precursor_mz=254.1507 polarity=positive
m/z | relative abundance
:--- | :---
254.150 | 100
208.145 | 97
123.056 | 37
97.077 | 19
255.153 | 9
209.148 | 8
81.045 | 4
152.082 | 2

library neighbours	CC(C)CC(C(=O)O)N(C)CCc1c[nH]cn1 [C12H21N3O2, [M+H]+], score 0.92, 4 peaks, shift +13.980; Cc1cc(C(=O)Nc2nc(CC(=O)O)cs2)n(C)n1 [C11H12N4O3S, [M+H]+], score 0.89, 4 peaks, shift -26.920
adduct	[M+H]+
neutral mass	253.1426
candidate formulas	C9H20FN3O4 (-1.4 ppm), C12H19N3O3 (+3.1 ppm), C10H24NO4P (-3.4 ppm), C10H21F2N3S (+3.9 ppm), C11H24ClNO3 (-4.1 ppm); 8 CHNOPSFCl formulas within 10 ppm
formula	C12H19N3O3
fragments	208.145 C11H18N3O+; 123.056 C6H7N2O+; 97.077 C5H9N2+
groups	carboxylic acid; amide; pyrazole
smiles	CCCCC(NC(=O)c1cc(C)nn1C)C(=O)O
instrument	Bruker timsTOF Pro 2
collision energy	stepped 20/40/60 eV
ccs	164.6
